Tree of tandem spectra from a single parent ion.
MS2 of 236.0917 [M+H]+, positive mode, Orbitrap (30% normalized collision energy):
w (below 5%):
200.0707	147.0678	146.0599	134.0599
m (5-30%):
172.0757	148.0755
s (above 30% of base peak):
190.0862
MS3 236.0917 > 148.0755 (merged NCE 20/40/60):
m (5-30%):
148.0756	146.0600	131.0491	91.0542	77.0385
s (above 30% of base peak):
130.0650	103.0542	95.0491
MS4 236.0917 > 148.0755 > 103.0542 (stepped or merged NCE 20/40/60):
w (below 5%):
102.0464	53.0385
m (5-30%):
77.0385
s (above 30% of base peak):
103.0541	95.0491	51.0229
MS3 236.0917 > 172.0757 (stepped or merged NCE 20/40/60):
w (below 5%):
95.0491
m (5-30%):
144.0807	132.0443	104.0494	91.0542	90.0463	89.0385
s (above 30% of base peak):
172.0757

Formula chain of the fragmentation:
C12H14NO4+ -(C3H4O3)-> C9H10NO+ -(CH3NO)-> C8H7+
C12H14NO4+ -(CH4O3)-> C11H10NO+
Formula: C12H13NO4
Smiles: CC(O)(CN1Cc2ccccc2C1=O)C(=O)O
